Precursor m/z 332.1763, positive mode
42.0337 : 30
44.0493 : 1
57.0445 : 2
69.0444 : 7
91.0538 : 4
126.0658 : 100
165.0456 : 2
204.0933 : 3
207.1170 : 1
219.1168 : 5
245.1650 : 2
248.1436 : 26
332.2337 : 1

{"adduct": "[M+H-H2O]+", "formula": "C21H23N3O2", "precursor_ion": "C21H22N3O+", "smiles": "Cc1noc(CN2CCC(O)(c3ccc(-c4ccccc4)cc3)CC2)n1", "instrument": "Orbitrap ID-X", "collision_energy": "NCE 20/30/60 merged"}
